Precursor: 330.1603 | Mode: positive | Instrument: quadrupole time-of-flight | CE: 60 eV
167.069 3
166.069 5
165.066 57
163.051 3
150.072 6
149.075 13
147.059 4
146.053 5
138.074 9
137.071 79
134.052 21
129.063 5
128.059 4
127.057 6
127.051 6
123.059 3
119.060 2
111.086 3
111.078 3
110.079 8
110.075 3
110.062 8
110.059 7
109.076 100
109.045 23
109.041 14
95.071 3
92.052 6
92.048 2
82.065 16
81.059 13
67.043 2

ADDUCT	[M+H]+
NEUTRAL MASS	329.1540
CANDIDATE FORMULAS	C18H20FN3O2 (-2.8 ppm), C15H24ClN3O3 (+7.3 ppm), C17H25ClFNO2 (-8.4 ppm); 41 CHNOPSFCl formulas within 10 ppm
FORMULA	C18H20FN3O2
FRAGMENTS	165.066 C8H9N2O2+, 137.071 C7H9N2O+, 134.052 C9H7F+, 109.076 C6H9N2+, 109.045 C7H6F+
DIAGNOSTIC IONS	109.045 = fluorobenzyl
GROUPS	urea, benzene ring, pyridine, aryl fluoride
NAME	N-(1,4-dimethyl-2-oxo-1,2-dihydropyridin-3-yl)-8-fluoro-1-methyl-1,2,3,4-tetrahydroisoquinoline-2-carboxamide
SMILES	Cc1ccn(C)c(=O)c1NC(=O)N1CCc2cccc(F)c2C1C
